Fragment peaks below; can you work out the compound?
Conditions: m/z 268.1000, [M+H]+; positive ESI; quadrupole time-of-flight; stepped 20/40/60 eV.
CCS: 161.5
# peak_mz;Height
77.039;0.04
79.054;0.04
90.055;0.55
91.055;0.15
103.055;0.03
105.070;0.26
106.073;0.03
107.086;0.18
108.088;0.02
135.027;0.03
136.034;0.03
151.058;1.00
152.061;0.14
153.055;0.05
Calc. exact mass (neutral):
267.0929
Fragment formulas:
151.058 C9H11S+, 105.070 C8H9+, 90.055 C3H8NO2+
Note: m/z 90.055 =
C3H8NO2+
Formula:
C13H17NO3S
IHD?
6
Groups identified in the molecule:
carboxylic acid; amide; thioether; benzene ring
In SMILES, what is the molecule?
Cc1ccc(SCC(=O)NC(C)C(=O)O)c(C)c1
